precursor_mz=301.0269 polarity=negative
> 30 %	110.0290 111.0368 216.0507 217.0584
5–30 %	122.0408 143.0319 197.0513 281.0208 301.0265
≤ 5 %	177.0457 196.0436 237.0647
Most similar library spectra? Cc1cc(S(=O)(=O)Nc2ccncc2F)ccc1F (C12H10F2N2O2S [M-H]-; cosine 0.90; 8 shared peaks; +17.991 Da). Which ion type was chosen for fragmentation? [M-H]-. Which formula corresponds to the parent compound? C12H9F3N2O2S. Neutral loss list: FH (hydrogen fluoride) to 281.0208. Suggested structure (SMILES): Cc1cc(S(=O)(=O)Nc2ccncc2F)c(F)cc1F. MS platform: Bruker timsTOF Pro 2. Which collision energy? 40 eV. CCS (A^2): 158.6.
